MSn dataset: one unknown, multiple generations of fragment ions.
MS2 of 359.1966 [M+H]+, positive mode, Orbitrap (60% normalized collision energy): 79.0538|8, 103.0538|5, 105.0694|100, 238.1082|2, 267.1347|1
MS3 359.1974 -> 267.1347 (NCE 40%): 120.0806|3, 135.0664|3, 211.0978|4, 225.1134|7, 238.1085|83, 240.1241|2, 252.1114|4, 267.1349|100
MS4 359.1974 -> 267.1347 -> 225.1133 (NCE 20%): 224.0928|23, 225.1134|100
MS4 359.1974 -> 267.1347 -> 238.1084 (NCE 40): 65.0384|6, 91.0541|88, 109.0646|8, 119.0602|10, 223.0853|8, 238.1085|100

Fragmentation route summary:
C21H23N6+ -(C7H8)-> C14H15N6+ -(CH2N2)-> C13H13N4+
C21H23N6+ -(C7H8)-> C14H15N6+ -(CH3N)-> C13H12N5+
Question: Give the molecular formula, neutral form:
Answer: C21H22N6
Question: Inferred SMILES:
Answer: Cc1ccc(CNc2nc(Nc3ccc(C)cc3)c3cnn(C)c3n2)cc1
